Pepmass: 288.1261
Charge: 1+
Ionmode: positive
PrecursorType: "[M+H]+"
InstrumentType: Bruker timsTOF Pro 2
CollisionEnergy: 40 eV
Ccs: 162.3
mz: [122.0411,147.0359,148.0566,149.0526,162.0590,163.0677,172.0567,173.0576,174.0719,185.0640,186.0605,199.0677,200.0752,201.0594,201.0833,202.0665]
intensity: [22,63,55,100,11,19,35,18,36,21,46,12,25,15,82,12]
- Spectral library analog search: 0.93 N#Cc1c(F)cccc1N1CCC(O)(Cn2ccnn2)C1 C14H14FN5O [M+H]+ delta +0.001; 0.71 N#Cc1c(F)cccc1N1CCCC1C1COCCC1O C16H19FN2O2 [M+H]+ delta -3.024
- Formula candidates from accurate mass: C6H16ClF2N9 (+1.0 ppm), C14H14FN5O (+2.0 ppm), C9H23ClN3O3P (+7.9 ppm); 28 CHNOPSFCl formulas within 10 ppm
- Identify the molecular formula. C14H14FN5O
- Major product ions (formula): 201.0833 C12H10FN2+, 200.0752 C12H9FN2+, 186.0605 C11H7FN2+, 174.0719 C11H9FN+, 172.0567 C11H7FN+, 149.0526 C8H6FN2+, 148.0566 C9H7FN+, 147.0359 C8H4FN2+
- Structure, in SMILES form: N#Cc1cc(F)ccc1N1CCC(O)(Cn2ccnn2)C1
